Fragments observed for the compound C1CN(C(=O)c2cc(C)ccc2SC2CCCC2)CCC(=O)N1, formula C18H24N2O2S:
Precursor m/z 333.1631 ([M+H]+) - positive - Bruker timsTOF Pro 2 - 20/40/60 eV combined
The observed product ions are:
strong (>30%): 201.0738 [C13H13S+]
medium (5-30%): 123.0271 [C7H7S+] 151.0219 [C8H7OS+] 163.0581 [C10H11S+] 168.0941 171.0268 [C11H7S+] 175.0582 [C11H11S+] 185.0424 [C12H9S+] 186.0504 [C12H10S+] 203.0712 219.0846 [C13H15OS+]
weak (<5%): 79.0545 142.0784 148.0345 [C9H8S+] 149.0421 [C9H9S+] 153.0710 161.0427 [C10H9S+] 167.0859 184.0344 [C12H8S+] 199.0588 [C13H11S+]
Collision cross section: 179.3
